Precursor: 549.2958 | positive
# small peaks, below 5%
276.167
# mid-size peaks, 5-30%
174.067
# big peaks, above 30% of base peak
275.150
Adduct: [2M+H]+
Formula: C14H18N4O2
Smiles: O=C(NCc1ccn2ccnc2c1)NC1CCCOC1
Instrument: Bruker timsTOF Pro 2
Collision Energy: 40 eV
Ccs: 222.6
